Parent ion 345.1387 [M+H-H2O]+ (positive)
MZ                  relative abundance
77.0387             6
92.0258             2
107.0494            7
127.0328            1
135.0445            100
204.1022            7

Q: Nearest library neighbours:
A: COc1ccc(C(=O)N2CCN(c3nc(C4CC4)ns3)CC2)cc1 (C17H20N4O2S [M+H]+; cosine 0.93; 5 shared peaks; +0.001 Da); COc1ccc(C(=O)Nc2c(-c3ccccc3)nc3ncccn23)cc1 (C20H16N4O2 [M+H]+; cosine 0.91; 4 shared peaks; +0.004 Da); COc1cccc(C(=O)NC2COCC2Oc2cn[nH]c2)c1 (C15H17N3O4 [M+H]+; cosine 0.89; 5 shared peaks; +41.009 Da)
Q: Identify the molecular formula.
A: C17H22N4O3S
Q: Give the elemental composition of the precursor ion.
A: C17H21N4O2S+
Q: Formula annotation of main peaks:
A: 204.1022 C12H14NO2+; 135.0445 C8H7O2+; 107.0494 C7H7O+
Q: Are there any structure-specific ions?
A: 77.0387 = phenyl
Q: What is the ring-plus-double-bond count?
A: 9
Q: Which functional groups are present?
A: amide, thioether, benzene ring, pyrimidine
Q: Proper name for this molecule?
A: 2-[(4-amino-6-methylpyrimidin-2-yl)sulfanyl]-N-(3,4-diethoxyphenyl)acetamide
Q: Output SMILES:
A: CCOc1ccc(NC(=O)CSc2nc(C)cc(N)n2)cc1OCC
Q: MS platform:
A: Bruker timsTOF Pro 2
Q: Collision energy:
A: 40 eV
Q: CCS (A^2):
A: 188.3
